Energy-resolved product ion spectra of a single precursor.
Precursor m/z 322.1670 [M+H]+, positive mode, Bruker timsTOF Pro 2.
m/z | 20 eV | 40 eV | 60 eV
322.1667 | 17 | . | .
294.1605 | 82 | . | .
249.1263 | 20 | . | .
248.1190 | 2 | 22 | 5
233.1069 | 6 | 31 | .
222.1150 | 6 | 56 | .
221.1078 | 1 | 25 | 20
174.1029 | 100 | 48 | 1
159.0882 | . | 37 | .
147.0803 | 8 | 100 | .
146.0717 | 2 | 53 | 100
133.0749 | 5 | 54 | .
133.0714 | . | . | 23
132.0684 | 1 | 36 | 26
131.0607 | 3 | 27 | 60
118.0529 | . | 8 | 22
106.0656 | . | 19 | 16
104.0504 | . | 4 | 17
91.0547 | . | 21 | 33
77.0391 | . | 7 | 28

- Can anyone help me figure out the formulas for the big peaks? 147.0803 C10H11O+, 106.0656 C7H8N+, 104.0504 C7H6N+, 91.0547 C7H7+, 77.0391 C6H5+
- Which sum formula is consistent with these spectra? C18H19N5O
- What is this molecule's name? 4-[1-(4-methylphenyl)-1H-1,2,3,4-tetrazol-5-yl]-2-phenylmorpholine
- Propose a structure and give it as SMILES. Cc1ccc(-n2nnnc2N2CCOC(c3ccccc3)C2)cc1
